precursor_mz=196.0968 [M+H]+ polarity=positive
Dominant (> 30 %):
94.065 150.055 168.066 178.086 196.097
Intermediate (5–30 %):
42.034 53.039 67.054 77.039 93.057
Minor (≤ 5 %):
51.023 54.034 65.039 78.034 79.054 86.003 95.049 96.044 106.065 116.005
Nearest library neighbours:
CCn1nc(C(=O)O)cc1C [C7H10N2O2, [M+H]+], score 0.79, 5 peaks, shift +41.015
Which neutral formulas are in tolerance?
C10H13NO3 (-0.1 ppm), C8H15F2NS (+1.0 ppm), C5H14ClN5O (+4.3 ppm)
Molecular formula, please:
C10H13NO3
Losses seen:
H2O (water) to 178.086, C2H4 (ethylene) to 168.066
Present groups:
carboxylic acid, pyridine
SMILES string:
CCn1c(C)cc(C)c(C(=O)O)c1=O
Which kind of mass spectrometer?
Orbitrap ID-X, MSn scans merged into one pseudo-MS2
Collision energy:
stepped or merged NCE 15/20/40/45/60
